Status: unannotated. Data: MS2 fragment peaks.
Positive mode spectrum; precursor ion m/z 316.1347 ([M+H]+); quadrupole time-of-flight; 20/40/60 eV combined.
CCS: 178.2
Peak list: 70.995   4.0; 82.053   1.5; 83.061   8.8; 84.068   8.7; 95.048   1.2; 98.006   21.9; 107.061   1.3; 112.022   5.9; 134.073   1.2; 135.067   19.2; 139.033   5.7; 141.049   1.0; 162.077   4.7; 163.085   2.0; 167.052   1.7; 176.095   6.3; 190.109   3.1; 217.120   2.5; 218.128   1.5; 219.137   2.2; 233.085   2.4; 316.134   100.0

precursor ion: C14H18N7S+
formula: C14H17N7S
rdbe: 10
smiles: c1nc(CN2CCN(c3ccc4nnc(C)n4n3)CC2)cs1
name: 1-{3-methyl-[1,2,4]triazolo[4,3-b]pyridazin-6-yl}-4-[(1,3-thiazol-4-yl)methyl]piperazine
